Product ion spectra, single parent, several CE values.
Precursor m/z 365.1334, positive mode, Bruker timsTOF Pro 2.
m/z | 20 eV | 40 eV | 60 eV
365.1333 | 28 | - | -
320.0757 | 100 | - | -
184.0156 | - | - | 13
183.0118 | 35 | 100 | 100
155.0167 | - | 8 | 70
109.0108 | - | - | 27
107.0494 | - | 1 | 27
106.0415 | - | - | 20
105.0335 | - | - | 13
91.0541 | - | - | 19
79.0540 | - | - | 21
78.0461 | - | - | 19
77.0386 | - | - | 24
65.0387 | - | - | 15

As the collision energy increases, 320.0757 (C16H15FNO3S+) gives way to 183.0118 (C8H7O3S+) as the dominant ion.
Adduct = [M+H]+
Fragments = 320.0757 C16H15FNO3S+, 183.0118 C8H7O3S+, 155.0167 C7H7O2S+, 109.0108 C6H5S+, 107.0494 C7H7O+, 106.0415 C7H6O+, 105.0335 C7H5O+, 91.0541 C7H7+
Formula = C18H21FN2O3S
Smiles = CN(C)C(CNC(=O)c1cccc(S(C)(=O)=O)c1)c1cccc(F)c1
